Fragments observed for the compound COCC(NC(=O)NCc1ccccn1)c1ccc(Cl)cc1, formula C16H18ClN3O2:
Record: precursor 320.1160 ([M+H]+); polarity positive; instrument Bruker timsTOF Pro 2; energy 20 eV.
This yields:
<Mz>186.0687 169.0419 135.0558 109.0764 92.0499</Mz>
<rel>0.039 0.231 1.000 0.876 0.132</rel>
<annotation>"C9H13ClNO+" "C9H10ClO+" "C7H7N2O+" "C6H9N2+" "C6H6N+"</annotation>
Collision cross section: 177.6
